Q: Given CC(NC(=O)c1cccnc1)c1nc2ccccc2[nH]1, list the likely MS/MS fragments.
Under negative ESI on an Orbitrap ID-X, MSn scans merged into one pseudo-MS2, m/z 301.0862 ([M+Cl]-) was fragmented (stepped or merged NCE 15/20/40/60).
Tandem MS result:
**Strong [30-100%]** 41.998; 121.041; 143.061; 265.109
**Medium [5-30%]** 117.046; 161.072
**Weak [0-5%]** 141.046
